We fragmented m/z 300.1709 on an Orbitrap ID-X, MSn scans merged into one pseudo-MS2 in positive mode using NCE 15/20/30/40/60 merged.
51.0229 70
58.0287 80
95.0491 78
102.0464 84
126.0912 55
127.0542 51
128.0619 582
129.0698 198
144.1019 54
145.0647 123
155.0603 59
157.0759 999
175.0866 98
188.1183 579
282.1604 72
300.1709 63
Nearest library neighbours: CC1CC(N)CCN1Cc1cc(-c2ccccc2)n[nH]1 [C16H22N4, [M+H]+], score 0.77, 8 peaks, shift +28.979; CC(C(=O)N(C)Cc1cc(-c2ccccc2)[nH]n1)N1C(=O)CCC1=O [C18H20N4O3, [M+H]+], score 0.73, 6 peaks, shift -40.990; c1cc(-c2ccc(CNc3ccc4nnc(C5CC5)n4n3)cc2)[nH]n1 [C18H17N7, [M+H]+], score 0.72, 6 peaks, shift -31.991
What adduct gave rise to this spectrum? [M+H]+
Candidate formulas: C17H21N3O2 (+0.8 ppm), C10H21N9S (-1.5 ppm), C14H22FN3O3 (-3.0 ppm), C12H22ClN7 (+3.7 ppm), C15H26NO3P (-4.7 ppm); 11 CHNOPSFCl formulas within 5 ppm
Formula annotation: C17H21N3O2
Can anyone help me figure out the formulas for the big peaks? 282.1604 C17H20N3O+, 188.1183 C11H14N3+, 157.0759 C10H9N2+, 95.0491 C6H7O+, 58.0287 C2H4NO+
Elucidated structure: CN(Cc1cc(-c2ccccc2)n[nH]1)C(=O)C1(O)CCCC1
